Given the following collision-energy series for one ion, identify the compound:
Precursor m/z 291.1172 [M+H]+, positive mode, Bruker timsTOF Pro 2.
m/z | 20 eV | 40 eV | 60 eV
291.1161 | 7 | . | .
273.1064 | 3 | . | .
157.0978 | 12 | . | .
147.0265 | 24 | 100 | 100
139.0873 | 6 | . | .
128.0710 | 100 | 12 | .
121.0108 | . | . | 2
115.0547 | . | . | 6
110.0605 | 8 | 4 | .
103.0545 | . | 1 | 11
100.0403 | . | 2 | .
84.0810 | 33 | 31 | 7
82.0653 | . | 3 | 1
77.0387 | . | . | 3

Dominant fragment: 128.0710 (C6H10NO2+) at low energy, 147.0265 (C9H7S+) at high energy.
Fragments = 157.0978 C7H13N2O2+; 147.0265 C9H7S+; 128.0710 C6H10NO2+; 84.0810 C5H10N+
Formula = C15H18N2O2S
Smiles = CC1(O)CCN(C(=O)NCc2cc3ccccc3s2)C1
Name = N-[(1-benzothiophen-2-yl)methyl]-3-hydroxy-3-methylpyrrolidine-1-carboxamide
